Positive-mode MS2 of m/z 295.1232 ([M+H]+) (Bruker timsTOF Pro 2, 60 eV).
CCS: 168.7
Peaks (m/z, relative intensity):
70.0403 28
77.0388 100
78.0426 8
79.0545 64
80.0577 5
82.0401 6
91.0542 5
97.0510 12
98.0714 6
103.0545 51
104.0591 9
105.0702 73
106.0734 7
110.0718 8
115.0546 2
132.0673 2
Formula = C13H18N4O2S
Name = N-[(4-ethyl-4H-1,2,4-triazol-3-yl)methyl]-2,5-dimethylbenzene-1-sulfonamide
Smiles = CCn1cnnc1CNS(=O)(=O)c1cc(C)ccc1C
